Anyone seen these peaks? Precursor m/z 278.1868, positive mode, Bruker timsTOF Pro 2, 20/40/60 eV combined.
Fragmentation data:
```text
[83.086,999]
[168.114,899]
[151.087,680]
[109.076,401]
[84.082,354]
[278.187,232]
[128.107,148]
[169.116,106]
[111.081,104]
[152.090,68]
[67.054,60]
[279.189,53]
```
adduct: [M+H]+
neutral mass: 277.1790
precursor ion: C15H24N3O2+
fragments: 168.114 C8H14N3O+; 151.087 C8H11N2O+; 83.086 C6H11+
formula: C15H23N3O2
rdbe: 6
groups: amide
smiles: Cc1nc(C2(NC(=O)C3CCCCC3)CCCC2)no1
